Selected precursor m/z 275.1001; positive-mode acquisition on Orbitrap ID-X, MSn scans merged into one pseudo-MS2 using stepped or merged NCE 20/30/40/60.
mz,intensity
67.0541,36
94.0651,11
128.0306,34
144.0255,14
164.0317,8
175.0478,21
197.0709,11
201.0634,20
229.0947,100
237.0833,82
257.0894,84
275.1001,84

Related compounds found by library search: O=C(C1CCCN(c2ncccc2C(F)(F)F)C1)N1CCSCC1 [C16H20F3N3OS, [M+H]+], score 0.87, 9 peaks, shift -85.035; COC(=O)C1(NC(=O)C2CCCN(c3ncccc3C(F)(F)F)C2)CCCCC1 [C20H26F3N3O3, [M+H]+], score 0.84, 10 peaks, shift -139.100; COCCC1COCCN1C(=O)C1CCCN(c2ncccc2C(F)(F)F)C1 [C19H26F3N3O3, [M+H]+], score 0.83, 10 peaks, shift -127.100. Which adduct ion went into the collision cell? [M+H]+. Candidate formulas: C12H13F3N2O2 (-0.3 ppm), C8H19ClN2O6 (-1.2 ppm), C7H19FN4O2S2 (-1.9 ppm), C7H14ClF3N6 (+2.8 ppm); 15 CHNOPSFCl formulas within 5 ppm. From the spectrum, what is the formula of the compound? C12H13F3N2O2. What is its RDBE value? 6. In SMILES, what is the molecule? O=C(O)C1CCCN(c2ncccc2C(F)(F)F)C1.
